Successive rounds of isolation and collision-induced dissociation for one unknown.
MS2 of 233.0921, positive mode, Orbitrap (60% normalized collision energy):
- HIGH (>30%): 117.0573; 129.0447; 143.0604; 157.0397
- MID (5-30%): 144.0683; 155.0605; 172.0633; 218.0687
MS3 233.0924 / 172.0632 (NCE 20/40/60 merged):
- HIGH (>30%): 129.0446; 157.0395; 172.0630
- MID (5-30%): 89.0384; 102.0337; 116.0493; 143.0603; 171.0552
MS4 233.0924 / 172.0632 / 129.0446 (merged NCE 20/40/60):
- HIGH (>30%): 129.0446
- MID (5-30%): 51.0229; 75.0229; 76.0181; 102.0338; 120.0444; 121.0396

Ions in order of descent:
C12H13N2O3+, minus C2H5O2 gives C10H8N2O+, minus C2H3O gives C8H5N2+
Q: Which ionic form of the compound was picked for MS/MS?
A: [M+H]+
Q: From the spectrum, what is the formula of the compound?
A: C12H12N2O3
Q: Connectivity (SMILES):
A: COc1ccc(C)cc1-n1ccc(C(=O)O)n1
